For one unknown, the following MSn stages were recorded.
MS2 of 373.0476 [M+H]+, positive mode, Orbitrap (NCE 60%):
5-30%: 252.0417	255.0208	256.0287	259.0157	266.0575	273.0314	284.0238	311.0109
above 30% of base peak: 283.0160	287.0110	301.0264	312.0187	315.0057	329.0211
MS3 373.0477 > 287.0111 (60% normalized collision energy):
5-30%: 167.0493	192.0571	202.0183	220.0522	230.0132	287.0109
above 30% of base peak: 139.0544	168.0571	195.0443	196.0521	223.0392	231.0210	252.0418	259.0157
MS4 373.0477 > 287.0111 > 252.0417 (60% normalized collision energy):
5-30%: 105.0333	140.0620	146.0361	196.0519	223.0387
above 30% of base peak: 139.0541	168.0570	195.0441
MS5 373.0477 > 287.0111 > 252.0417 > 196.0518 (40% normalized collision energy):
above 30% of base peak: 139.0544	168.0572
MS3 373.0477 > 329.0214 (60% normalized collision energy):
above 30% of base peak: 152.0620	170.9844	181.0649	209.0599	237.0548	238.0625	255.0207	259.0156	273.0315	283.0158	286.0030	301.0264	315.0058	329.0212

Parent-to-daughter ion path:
C19H14ClO6+ -(C4H6O2)-> C15H8ClO4+ -(Cl)-> C15H8O4+ -(C2O2)-> C13H8O2+
C19H14ClO6+ -(C2H4O)-> C17H10ClO5+
Question: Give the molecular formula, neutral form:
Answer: C19H13ClO6
Question: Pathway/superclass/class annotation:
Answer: Polyketides > Xanthones
Question: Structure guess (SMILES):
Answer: COc1c(Cl)ccc2oc3cc4c(c(OC)c3c(=O)c12)C1C=COC1O4
Question: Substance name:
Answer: Austocystin A
Question: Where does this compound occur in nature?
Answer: Aspergillus ustus
